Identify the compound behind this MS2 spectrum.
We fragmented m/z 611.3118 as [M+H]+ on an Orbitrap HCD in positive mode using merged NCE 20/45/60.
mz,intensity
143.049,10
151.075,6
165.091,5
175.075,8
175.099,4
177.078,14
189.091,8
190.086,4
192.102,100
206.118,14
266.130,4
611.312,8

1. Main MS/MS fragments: 206.118 C12H16NO2+; 192.102 C11H14NO2+; 177.078 C10H11NO2+
2. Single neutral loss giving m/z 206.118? C25H27NO4
3. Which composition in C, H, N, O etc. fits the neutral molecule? C37H42N2O6
4. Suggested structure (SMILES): COc1cc2c(cc1O)C(Cc1ccc(O)c(Oc3ccc(CC4c5cc(OC)c(OC)cc5CCN4C)cc3)c1)N(C)CC2
5. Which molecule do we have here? Daurisoline
6. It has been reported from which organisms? Menispermum dauricum, Huberantha nitidissima
